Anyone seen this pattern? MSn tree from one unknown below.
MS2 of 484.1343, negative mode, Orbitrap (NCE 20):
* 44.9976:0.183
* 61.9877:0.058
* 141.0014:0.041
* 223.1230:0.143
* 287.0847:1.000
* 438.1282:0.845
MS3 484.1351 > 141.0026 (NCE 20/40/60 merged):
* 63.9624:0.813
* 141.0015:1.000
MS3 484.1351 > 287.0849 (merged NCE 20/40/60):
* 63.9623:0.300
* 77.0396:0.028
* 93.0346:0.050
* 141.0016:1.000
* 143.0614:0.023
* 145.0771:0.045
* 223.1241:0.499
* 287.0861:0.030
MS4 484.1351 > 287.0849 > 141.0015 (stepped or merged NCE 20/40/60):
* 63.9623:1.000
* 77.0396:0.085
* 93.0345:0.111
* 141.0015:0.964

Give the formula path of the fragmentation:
C24H23FN3O5S- -(C9H8FNO3)-> C15H15N2O2S- -(C9H10N2)-> C6H5O2S-
What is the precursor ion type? [M+HCOO]-
What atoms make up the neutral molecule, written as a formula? C23H22FN3O3S
Report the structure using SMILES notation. O=C(NCc1ccc(F)cc1)Nc1ccc2c(c1)N(S(=O)(=O)c1ccccc1)CCC2
